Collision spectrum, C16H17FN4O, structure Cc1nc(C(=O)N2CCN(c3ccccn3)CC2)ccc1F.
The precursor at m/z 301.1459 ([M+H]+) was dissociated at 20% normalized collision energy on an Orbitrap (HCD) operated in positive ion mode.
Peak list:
|| mass/charge || Intensity ||
|| 121.076 || 5 ||
|| 156.045 || 2 ||
|| 181.077 || 32 ||
|| 258.104 || 4 ||
|| 283.135 || 3 ||
|| 301.146 || 100 ||
